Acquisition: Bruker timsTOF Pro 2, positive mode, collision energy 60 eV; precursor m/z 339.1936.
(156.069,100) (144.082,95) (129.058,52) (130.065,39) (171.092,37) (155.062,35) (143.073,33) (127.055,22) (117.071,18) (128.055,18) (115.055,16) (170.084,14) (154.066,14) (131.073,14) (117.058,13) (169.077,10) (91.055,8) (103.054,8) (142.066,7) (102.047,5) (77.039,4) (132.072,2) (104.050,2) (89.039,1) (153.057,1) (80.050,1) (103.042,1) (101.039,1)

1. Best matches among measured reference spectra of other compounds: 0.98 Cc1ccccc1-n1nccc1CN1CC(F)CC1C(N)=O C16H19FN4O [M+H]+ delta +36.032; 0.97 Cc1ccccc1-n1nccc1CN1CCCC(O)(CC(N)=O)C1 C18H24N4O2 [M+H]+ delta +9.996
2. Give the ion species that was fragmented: [M+H]+
3. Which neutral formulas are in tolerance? C18H22N6O (+2.4 ppm), C16H27N4O2P (-2.5 ppm), C20H28F2S (-4.9 ppm), C12H27ClN6O3 (+8.9 ppm), C19H27FO4 (-8.9 ppm); 35 CHNOPSFCl formulas within 10 ppm
4. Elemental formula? C18H22N6O
5. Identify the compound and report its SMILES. COC1CN(Cc2ccnn2-c2ccccc2C)CC1c1c[nH]nn1
